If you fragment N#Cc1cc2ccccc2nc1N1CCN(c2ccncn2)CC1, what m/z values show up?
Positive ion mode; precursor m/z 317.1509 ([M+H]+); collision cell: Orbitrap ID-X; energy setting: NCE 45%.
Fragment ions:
{"Mz": [70.065, 95.060, 122.071, 148.087, 196.087, 222.103, 223.098, 317.151], "height": [0.02, 0.33, 0.92, 0.03, 0.22, 1.00, 0.13, 0.08]}
